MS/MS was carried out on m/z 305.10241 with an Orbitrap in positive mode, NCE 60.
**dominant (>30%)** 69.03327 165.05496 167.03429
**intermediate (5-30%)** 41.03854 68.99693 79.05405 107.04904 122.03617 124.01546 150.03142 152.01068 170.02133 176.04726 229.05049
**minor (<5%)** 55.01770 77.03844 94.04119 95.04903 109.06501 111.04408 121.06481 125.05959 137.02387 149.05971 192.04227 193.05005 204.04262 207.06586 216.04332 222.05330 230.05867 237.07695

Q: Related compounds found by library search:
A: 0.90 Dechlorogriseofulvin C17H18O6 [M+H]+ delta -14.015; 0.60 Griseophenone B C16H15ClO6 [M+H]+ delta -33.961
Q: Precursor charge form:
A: [M+H]+
Q: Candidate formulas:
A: C8H18ClFN4O5 (+0.5 ppm), C14H16ClF3N2 (-0.9 ppm), C16H16O6 (+1.5 ppm), C14H18F2O3S (+2.2 ppm), C11H23Cl2FN2S (+2.7 ppm); 28 CHNOPSFCl formulas within 5 ppm
Q: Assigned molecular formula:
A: C16H16O6
Q: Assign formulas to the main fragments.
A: 167.03429 C8H7O4+, 165.05496 C9H9O3+, 152.01068 C7H4O4+, 122.03617 C7H6O2+, 69.03327 C4H5O+
Q: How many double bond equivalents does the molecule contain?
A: 9
Q: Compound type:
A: Organoheterocyclic compounds > Benzofurans
Q: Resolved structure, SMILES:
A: COC1=CC(=O)CC(C)C12Oc1cc(OC)cc(O)c1C2=O
